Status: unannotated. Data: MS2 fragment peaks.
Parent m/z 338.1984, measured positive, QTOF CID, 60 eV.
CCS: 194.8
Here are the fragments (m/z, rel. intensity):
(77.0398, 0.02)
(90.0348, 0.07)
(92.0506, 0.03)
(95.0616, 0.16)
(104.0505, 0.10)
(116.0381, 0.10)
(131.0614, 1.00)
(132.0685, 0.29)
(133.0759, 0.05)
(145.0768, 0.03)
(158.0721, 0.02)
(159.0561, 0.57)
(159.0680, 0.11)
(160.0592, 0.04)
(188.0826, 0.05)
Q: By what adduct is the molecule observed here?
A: [M+H]+
Q: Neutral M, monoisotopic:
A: 337.1903
Q: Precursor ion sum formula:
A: C19H24N5O+
Q: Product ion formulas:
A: 159.0561 C9H7N2O+; 131.0614 C8H7N2+; 95.0616 C5H7N2+
Q: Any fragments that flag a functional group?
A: 77.0398 = phenyl
Q: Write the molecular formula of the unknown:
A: C19H23N5O
Q: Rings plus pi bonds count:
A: 11
Q: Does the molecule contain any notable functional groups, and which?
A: amide, benzene ring, pyrrolidine, imidazole, pyrazole
Q: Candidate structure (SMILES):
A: Cn1cc(C2CN(C(=O)c3ccc4c(c3)ncn4C)CC2(C)C)cn1
